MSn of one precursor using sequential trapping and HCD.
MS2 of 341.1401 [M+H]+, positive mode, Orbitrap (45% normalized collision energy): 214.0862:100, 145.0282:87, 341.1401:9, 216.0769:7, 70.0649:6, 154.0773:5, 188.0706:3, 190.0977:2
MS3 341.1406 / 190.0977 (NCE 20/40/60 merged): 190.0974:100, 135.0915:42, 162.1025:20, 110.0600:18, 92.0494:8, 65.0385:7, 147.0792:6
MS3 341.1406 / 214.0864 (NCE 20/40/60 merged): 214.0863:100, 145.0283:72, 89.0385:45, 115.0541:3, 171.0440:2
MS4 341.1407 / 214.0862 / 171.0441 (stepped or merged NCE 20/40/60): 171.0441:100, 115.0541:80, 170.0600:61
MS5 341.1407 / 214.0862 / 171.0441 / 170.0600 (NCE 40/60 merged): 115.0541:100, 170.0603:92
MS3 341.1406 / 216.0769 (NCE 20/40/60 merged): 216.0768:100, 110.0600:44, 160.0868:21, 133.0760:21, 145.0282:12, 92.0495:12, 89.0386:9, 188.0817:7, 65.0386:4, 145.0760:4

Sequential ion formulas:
C18H18FN4O2+, minus C8H6FNO gives C10H12N3O+
C18H18FN4O2+, minus C5H6FN3 gives C13H12NO2+, minus C2H5N gives C11H7O2+
FORMULA: C18H17FN4O2
SMILES: Cc1ncnc(N2CCN(C(=O)c3cc4ccccc4o3)CC2)c1F
